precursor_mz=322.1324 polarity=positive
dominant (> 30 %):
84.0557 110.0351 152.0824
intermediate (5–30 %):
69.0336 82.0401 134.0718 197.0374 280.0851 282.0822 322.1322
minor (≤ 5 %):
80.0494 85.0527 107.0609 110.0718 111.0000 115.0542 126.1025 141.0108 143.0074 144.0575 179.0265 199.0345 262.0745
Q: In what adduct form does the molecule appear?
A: [M+H]+
Q: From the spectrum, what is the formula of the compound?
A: C16H20ClN3O2
Q: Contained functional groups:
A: amide, benzene ring, pyrazole, aryl chloride
Q: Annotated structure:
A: CC(C)n1nccc1NC(=O)CCCOc1ccc(Cl)cc1
Q: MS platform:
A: Bruker timsTOF Pro 2
Q: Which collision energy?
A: stepped 20/40/60 eV
Q: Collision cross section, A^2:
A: 173.6
